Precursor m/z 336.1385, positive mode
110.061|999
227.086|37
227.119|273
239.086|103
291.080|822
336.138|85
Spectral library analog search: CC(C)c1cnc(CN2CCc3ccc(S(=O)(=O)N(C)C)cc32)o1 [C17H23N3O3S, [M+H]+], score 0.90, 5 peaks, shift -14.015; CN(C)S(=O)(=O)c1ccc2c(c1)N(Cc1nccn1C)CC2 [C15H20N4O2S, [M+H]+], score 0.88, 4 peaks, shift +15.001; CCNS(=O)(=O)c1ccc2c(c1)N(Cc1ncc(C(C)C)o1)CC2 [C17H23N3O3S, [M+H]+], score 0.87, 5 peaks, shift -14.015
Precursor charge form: [M+H]+
Candidate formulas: C11H16F3N7O2 (-1.6 ppm), C16H21N3O3S (+2.6 ppm), C15H26ClNO3S (-2.9 ppm), C12H25F3NO2PS (+4.9 ppm), C8H20ClF2N7O3 (+8.4 ppm); 59 CHNOPSFCl formulas within 10 ppm
Formula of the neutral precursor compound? C16H21N3O3S
Which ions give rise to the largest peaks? 291.080 C14H15N2O3S+, 239.086 C11H15N2O2S+, 227.119 C14H15N2O+, 227.086 C10H15N2O2S+, 110.061 C6H8NO+
Groups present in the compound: aniline nitrogen, sulfonamide, benzene ring
Tentative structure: CCNS(=O)(=O)c1ccc2c(c1)N(Cc1nc(C)c(C)o1)CC2
Which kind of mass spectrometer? Bruker timsTOF Pro 2
Collision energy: 20 eV
Collision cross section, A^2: 175.0
